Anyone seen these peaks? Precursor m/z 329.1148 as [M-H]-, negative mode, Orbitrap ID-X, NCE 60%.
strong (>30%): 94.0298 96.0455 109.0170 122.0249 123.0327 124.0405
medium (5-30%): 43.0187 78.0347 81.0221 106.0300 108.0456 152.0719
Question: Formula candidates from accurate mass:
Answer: C17H18N2O5 (+1.5 ppm), C14H25ClF2O2S (-3.4 ppm), C16H23ClO5 (-4.0 ppm); 31 CHNOPSFCl formulas within 5 ppm
Question: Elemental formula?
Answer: C17H18N2O5
Question: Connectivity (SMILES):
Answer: c12cc(CNC(=O)c3cc(=O)c(OCC)cn3C)ccc1OCO2
